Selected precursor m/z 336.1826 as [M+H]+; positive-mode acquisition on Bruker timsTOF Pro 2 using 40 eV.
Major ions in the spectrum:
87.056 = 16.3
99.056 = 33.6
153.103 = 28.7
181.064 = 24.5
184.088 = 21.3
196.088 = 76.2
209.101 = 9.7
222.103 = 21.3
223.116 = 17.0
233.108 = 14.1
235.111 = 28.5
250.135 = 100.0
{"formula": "C19H21N5O", "smiles": "Cc1cccc2c(N3CCCC(N4CCNC4=O)C3)c(C#N)cnc12", "name": "8-methyl-4-[3-(2-oxoimidazolidin-1-yl)piperidin-1-yl]quinoline-3-carbonitrile"}
